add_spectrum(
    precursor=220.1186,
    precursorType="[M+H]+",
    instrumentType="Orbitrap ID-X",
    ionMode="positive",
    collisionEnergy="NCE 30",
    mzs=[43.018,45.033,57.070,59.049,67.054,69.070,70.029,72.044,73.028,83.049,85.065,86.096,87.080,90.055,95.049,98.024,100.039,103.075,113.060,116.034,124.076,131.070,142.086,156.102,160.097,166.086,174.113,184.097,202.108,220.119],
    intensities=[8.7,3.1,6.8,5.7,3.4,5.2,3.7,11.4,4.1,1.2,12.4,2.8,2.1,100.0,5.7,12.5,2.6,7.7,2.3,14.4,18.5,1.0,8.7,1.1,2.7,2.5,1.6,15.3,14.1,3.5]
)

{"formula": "C9H17NO5", "smiles": "CC(C)(CO)C(O)C(=O)NCCC(=O)O", "name": "pantothenic acid", "reported_from": "Caenorhabditis elegans"}
